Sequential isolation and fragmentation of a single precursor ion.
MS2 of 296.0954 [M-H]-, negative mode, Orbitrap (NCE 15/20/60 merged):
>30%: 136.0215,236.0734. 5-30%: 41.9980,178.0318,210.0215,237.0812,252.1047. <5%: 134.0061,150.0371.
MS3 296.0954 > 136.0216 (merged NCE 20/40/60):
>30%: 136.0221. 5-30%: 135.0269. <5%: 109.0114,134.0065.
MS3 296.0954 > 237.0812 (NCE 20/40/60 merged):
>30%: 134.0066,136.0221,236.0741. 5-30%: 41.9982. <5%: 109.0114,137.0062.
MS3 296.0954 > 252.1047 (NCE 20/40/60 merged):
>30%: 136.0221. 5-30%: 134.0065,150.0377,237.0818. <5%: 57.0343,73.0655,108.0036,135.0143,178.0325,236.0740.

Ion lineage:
C14H18NO4S- -(C7H12O4)-> C7H6NS-
C14H18NO4S- -(C2H3O2)-> C12H15NO2S-
C14H18NO4S- -(CO2)-> C13H18NO2S-
FORMULA	C14H19NO4S
SMILES	CSc1ccc(C(NC(=O)OC(C)(C)C)C(=O)O)cc1
